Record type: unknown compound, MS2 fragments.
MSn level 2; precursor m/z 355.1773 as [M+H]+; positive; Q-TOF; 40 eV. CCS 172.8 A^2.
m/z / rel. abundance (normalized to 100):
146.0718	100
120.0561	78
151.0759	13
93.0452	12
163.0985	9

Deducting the [M+H]+ adduct from the precursor gives 355.1773 - 1.0073 = 354.1700 Da.
Tolerance 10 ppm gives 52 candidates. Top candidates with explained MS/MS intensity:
C12H22N10OS +0.4 ppm, 100%
C16H23FN4O4 -0.9 ppm, 100%
C17H27N2O4P -2.3 ppm, 100%
C19H22N4O3 +2.4 ppm, 100%
C18H27ClN2O3 -2.8 ppm, 100%
Candidate C19H22N4O3 preferred (+2.4 ppm, RDBE 11); candidates such as C12H22N10OS achieve the same coverage only with more heteroatom kinds.
Can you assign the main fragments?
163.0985 C8H11N4+, loss of C11H12O3
151.0759 C9H11O2+, loss of C10H12N4O
146.0718 C8H8N3+, loss of C11H15NO3
120.0561 C6H6N3+, loss of C13H17NO3
Substructure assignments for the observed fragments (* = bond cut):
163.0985 *NC(C)c1nnc2ccccn12
151.0759 *Cc1ccc(OC)c(OC)c1
146.0718 *C(C)c1nnc2ccccn12
120.0561 *c1nnc2ccccn12
Compound: COc1ccc(CCC(=O)NC(C)c2nnc3ccccn23)cc1OC; Formula: C19H22N4O3
